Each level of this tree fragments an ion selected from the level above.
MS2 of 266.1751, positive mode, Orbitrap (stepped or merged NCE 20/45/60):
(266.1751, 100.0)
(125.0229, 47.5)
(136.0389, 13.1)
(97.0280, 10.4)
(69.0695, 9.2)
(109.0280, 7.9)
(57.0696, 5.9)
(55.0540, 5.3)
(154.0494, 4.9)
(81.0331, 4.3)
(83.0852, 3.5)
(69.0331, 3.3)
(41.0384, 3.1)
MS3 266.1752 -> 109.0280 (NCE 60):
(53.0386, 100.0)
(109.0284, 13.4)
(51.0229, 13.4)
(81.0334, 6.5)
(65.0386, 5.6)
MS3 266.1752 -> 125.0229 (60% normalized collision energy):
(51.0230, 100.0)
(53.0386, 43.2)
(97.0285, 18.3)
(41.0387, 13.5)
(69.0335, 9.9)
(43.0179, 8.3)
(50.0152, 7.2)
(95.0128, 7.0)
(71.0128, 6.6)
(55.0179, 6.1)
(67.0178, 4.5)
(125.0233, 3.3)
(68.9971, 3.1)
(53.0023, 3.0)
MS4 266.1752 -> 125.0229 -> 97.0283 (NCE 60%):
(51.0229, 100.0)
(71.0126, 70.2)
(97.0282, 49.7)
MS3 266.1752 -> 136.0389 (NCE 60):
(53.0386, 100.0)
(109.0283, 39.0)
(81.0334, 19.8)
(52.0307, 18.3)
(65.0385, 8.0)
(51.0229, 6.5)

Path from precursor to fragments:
C15H24NO3+ -(C9H19NO)-> C6H5O2+
C15H24NO3+ -(C9H19N)-> C6H5O3+ -(CO)-> C5H5O2+
C15H24NO3+ -(C8H18O)-> C7H6NO2+
Note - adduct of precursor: [M+H]+. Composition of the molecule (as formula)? C15H23NO3. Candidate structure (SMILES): CC(C)(C)CC1CCCN1Cc1ccoc1C(=O)O.
